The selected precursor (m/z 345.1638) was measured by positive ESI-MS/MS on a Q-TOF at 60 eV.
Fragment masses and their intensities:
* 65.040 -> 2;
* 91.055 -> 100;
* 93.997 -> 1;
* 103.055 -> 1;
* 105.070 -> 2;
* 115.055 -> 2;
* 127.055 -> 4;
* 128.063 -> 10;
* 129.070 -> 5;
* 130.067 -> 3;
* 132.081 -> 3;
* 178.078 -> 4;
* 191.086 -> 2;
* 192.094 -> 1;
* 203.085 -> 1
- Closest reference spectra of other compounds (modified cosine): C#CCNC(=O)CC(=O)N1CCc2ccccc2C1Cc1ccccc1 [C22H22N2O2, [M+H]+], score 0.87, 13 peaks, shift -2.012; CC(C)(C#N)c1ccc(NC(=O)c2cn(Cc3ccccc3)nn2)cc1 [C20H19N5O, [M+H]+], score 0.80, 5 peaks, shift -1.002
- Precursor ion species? [M+H]+
- Formula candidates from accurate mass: C19H24N2O2S (+2.0 ppm), C17H29O3PS (-2.8 ppm), C16H28ClF3S (+3.7 ppm), C21H22F2O2 (-6.6 ppm), C16H26Cl2N4 (+8.9 ppm); 64 CHNOPSFCl formulas within 10 ppm
- So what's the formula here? C19H24N2O2S
- Assign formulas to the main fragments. 178.078 C14H10+, 129.070 C10H9+, 128.063 C10H8+, 127.055 C10H7+, 91.055 C7H7+
- What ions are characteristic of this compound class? 91.055 = benzyl/tropylium
- RDBE: 9
- Assigned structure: CCN(C)S(=O)(=O)N1CCc2ccccc2C1Cc1ccccc1
